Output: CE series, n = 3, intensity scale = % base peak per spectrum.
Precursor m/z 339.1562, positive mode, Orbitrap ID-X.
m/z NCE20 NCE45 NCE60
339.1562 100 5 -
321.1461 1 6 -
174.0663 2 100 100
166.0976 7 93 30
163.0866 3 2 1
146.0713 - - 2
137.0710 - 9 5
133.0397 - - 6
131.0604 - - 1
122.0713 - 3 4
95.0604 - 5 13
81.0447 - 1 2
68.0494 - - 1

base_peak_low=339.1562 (C17H19N6O2+); base_peak_high=174.0663 (C9H8N3O+)
{"adduct": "[M+H]+", "fragments": "174.0663 C9H8N3O+, 166.0976 C8H12N3O+", "formula": "C17H18N6O2", "name": "N-(2-methyl-1H-1,3-benzodiazol-5-yl)-6-(morpholin-4-yl)pyrimidine-4-carboxamide", "smiles": "Cc1nc2ccc(NC(=O)c3cc(N4CCOCC4)ncn3)cc2[nH]1"}
